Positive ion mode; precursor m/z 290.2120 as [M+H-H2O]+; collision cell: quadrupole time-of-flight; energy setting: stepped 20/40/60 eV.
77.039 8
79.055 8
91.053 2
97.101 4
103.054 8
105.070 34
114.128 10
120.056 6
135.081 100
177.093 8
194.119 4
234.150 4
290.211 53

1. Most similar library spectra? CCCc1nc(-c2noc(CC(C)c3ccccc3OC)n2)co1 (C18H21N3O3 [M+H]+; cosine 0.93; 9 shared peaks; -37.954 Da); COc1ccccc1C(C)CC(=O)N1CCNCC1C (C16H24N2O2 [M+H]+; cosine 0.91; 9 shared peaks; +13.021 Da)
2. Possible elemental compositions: C18H29NO3 (+1.8 ppm), C16H26FN5 (-6.3 ppm), C11H26FN7O2 (+6.8 ppm), C16H28F3NO (+9.7 ppm); 10 CHNOPSFCl formulas within 10 ppm
3. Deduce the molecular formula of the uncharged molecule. C18H29NO3
4. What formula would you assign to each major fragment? 177.093 C11H13O2+, 135.081 C9H11O+, 114.128 C7H16N+, 105.070 C8H9+, 103.054 C8H7+
5. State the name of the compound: N-(4-hydroxy-5-methylhexan-3-yl)-3-(2-methoxyphenyl)butanamide
6. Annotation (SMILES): CCC(NC(=O)CC(C)c1ccccc1OC)C(O)C(C)C
